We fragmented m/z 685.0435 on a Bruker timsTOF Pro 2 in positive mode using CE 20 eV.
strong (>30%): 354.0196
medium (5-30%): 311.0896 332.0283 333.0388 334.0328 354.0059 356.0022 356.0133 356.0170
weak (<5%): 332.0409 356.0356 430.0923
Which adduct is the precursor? [2M+Na]+
Uncharged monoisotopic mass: 331.0281
What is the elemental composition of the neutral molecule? C13H14ClNO5S
Precursor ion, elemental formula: C26H28Cl2N2NaO10S2+
